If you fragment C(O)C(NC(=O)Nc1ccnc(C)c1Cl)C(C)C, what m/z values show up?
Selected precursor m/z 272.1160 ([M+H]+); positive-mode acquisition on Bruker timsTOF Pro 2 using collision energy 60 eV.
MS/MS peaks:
intense, > 30 %: 143.038 [C6H8ClN2+], 108.069 [C6H8N2+]
moderate, 5–30 %: 80.049 [C5H6N+], 107.061 [C6H7N2+], 142.030, 127.007 [C5H4ClN2+], 81.057 [C5H7N+]
Collision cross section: 162.5
